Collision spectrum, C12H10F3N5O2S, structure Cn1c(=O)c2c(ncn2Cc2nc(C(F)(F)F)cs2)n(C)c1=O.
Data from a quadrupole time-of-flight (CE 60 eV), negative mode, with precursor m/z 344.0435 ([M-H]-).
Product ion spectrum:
81.9755:100;131.9723:7;157.0090:3;165.9944:3;190.9900:22;202.0378:4;242.9966:2;271.9983:2
CCS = 170.2
